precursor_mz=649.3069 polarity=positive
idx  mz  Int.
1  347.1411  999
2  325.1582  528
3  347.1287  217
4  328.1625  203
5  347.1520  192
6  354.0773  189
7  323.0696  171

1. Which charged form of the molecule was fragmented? [2M+H]+
2. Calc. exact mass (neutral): 324.1508
3. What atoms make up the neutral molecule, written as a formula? C16H24N2O3S
4. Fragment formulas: 325.1582 C16H25N2O3S+
5. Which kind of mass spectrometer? Bruker timsTOF Pro 2
6. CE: 20 eV
7. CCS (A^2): 240.5
